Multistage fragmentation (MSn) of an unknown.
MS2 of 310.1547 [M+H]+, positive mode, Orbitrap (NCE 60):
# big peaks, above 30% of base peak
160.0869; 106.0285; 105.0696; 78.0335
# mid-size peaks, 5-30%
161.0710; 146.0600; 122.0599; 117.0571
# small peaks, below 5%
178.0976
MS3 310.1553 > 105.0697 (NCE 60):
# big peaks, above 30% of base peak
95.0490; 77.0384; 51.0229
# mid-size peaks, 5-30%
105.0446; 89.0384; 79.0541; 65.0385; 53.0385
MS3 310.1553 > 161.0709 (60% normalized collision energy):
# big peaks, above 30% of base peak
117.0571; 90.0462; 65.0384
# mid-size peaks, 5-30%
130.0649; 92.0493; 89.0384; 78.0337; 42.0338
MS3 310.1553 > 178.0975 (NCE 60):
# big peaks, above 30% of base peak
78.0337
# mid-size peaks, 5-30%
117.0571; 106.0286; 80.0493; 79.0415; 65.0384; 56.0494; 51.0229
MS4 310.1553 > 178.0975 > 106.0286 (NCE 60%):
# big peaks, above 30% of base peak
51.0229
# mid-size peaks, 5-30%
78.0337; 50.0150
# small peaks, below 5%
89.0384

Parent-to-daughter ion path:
C18H20N3O2+ -(C10H11N3O2)-> C8H9+
C18H20N3O2+ -(C9H11NO)-> C9H9N2O+
C18H20N3O2+ -(C9H8O)-> C9H12N3O+ -(C3H8N2)-> C6H4NO+
Question: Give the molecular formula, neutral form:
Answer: C18H19N3O2
Question: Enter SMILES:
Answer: CC1=NN(C(=O)Cc2ccc(C)cc2)C(O)(c2cccnc2)C1
Question: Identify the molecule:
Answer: 3-methyl-1-[(4-methylphenyl)acetyl]-5-(3-pyridinyl)-4,5-dihydro-1H-pyrazol-5-ol
